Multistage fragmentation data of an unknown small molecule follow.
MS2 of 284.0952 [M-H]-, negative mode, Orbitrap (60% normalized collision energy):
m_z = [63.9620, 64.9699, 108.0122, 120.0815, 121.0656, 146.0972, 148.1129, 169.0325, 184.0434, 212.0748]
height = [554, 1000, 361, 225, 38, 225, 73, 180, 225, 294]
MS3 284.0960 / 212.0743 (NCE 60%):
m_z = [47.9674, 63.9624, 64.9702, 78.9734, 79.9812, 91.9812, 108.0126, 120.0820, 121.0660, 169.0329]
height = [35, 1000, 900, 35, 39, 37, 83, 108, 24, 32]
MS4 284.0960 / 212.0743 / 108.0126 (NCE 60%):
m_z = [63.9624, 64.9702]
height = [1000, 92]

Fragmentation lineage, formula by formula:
C13H18NO4S-, minus C3H4O2 gives C10H14NO2S-, minus C8H8 gives C2H6NO2S-
Formula: C13H19NO4S. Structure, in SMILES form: CCN(CCC(=O)O)S(=O)(=O)c1ccc(C)c(C)c1.
